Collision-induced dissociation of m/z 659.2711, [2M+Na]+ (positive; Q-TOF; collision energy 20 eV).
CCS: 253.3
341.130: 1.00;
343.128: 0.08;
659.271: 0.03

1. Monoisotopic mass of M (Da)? 318.1402
2. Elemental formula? C17H22N2O2S
